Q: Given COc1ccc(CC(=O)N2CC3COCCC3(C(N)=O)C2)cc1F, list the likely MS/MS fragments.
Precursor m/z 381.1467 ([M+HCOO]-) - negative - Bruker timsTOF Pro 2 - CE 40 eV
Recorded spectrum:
124.032;0.02 126.056;0.03(C6H8NO2-) 150.012;0.13(C8H3FO2-) 165.036;0.09(C9H6FO2-) 169.098;1.00(C8H13N2O2-)
